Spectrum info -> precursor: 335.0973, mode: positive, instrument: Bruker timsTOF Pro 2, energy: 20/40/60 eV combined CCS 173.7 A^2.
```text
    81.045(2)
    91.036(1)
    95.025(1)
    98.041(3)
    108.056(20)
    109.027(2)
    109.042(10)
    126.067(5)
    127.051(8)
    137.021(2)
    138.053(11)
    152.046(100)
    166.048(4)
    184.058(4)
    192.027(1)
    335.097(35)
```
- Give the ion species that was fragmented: [M+H]+
- Determine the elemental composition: C12H13F3N4O4
- SMILES: COc1nccc(NC(=O)N2CC(C(=O)O)C(C(F)(F)F)C2)n1
- State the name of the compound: (3S,4S)-1-[(2-methoxypyrimidin-4-yl)carbamoyl]-4-(trifluoromethyl)pyrrolidine-3-carboxylic acid
